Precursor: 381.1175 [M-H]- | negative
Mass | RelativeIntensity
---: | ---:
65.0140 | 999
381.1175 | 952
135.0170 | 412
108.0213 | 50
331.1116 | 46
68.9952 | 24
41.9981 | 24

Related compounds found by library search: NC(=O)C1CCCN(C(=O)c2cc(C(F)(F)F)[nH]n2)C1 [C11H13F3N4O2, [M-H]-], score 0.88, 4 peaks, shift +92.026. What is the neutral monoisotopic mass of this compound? 382.1253. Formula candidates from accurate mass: C13H16F2N10S (-0.1 ppm), C17H17F3N4O3 (-1.3 ppm), C13H24FN4O4PS (+2.1 ppm), C10H14F4N10O2 (+2.7 ppm), C20H25ClFO2P (-4.4 ppm); 72 CHNOPSFCl formulas within 5 ppm. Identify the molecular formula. C17H17F3N4O3. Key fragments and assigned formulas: 331.1116 C17H15F2N3O2-; 135.0170 C4H2F3N2-; 65.0140 C3HN2-. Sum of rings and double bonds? 10. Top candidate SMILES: Cc1c(NC(=O)c2cc(C(F)(F)F)[nH]n2)cccc1C(=O)N1CCOCC1. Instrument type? Orbitrap ID-X. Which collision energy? NCE 20/45/60 merged.
